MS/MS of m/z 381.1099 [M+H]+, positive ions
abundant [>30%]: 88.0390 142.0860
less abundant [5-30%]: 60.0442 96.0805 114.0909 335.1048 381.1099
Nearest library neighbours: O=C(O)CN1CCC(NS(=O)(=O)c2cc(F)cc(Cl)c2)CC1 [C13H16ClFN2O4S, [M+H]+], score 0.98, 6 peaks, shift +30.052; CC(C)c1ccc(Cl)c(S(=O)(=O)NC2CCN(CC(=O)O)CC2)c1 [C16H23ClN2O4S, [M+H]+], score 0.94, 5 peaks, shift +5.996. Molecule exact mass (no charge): 380.1018. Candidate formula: C15H19F3N2O4S. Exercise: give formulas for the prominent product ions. 142.0860 C7H12NO2+, 96.0805 C6H10N+, 88.0390 C3H6NO2+. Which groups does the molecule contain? carboxylic acid, tertiary amine, sulfonamide, benzene ring, piperidine, trifluoromethyl. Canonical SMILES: Cc1cc(C(F)(F)F)ccc1S(=O)(=O)NC1CCN(CC(=O)O)CC1. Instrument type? Orbitrap ID-X. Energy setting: NCE 30%.
